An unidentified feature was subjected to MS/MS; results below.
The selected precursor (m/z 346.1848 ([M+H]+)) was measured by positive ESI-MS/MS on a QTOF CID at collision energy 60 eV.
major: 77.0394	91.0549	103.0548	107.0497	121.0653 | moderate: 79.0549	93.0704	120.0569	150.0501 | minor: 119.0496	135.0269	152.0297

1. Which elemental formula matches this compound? C20H27NO2S
2. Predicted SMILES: CC(C)COc1cccc(CNC(C)c2ccc(S(C)=O)cc2)c1
3. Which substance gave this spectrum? [1-(4-methanesulfinylphenyl)ethyl]({[3-(2-methylpropoxy)phenyl]methyl})amine
